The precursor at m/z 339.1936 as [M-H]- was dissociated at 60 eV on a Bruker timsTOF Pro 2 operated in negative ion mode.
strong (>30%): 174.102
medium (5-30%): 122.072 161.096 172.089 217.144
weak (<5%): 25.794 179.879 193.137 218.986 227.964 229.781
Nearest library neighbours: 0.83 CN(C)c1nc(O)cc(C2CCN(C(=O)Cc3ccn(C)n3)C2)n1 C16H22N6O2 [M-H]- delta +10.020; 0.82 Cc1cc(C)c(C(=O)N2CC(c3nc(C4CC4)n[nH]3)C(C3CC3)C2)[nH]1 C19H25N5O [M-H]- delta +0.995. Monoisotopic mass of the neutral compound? 340.2012. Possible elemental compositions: C18H24N6O (-0.8 ppm), C10H28N8O3S (+1.1 ppm), C16H33ClO5 (-2.3 ppm), C13H24F4N6 (+3.0 ppm), C17H28N2O5 (+3.1 ppm); 32 CHNOPSFCl formulas within 10 ppm. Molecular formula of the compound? C18H24N6O. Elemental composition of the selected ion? C18H23N6O-. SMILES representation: C1(c2n[nH]c(C3CN(C(=O)c4n[nH]c(C)c4C)CC3C3CC3)n2)CC1.
